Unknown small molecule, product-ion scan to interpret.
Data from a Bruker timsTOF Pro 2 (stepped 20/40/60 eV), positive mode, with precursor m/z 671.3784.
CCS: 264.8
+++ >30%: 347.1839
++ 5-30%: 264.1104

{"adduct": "[2M+Na]+", "formula": "C19H24N4O", "smiles": "Cc1ccccc1-n1nc(C(=O)N2CCCC2CN)c2c1CCC2", "name": "1-{1-[1-(2-methylphenyl)-1H,4H,5H,6H-cyclopenta[c]pyrazole-3-carbonyl]pyrrolidin-2-yl}methanamine"}
